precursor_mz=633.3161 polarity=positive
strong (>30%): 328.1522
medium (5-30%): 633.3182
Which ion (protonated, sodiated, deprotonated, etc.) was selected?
[2M+Na]+
What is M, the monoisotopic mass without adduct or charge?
305.1627
What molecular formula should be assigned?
C17H23NO4
Formula, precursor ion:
C34H46N2NaO8+
Which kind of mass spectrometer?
Bruker timsTOF Pro 2
Which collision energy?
20 eV
CCS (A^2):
243.7
